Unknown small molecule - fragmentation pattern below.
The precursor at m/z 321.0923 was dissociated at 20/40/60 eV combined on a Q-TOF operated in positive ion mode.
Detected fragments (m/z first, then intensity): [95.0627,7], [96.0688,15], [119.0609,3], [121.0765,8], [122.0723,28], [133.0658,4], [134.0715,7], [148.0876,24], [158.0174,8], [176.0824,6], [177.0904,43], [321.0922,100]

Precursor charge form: [M+H]+. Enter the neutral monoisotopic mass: 320.0840. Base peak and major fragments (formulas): 158.0174 C7H6ClFN+; 134.0715 C7H8N3+; 96.0688 C5H8N2+. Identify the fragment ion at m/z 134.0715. C7H8N3+. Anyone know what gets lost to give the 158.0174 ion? C8H9N3O. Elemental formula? C15H14ClFN4O. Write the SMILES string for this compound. Cc1c(-c2cc(CNc3c(F)cccc3Cl)on2)cnn1C.
